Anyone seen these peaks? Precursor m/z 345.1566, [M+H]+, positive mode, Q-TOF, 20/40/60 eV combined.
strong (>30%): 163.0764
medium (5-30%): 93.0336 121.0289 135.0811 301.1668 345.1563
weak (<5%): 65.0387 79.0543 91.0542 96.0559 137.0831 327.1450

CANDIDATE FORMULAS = C17H20N4O4 (+2.5 ppm), C15H28ClF2O2P (+2.8 ppm), C17H21ClN6 (-6.7 ppm), C17H23ClF2N2O (+7.6 ppm), C10H25N4O7P (+9.4 ppm); 60 CHNOPSFCl formulas within 10 ppm
FORMULA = C17H20N4O4
SMILES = CCCOc1cccc(C(=O)N2Cc3nnc(C)n3CC2C(=O)O)c1
